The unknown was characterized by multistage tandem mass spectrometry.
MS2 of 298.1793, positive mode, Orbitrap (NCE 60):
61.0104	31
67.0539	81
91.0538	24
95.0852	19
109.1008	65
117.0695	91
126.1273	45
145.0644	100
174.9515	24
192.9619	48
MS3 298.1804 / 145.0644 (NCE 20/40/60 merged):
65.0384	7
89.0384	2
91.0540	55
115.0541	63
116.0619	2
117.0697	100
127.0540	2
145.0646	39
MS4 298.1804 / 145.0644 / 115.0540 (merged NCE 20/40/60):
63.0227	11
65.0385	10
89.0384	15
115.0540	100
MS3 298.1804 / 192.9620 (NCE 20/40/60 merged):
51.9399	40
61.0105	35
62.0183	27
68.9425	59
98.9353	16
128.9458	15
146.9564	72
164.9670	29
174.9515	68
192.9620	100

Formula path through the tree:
C19H24NO2+, minus C9H15NO gives C10H9O+, minus CH2O gives C9H7+
{"adduct": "[M+H-H2O]+", "formula": "C19H25NO3", "smiles": "O=C(O)C(CC(=O)N1CC2CCCCC2C1)Cc1ccccc1", "name": "Mitiglinide"}
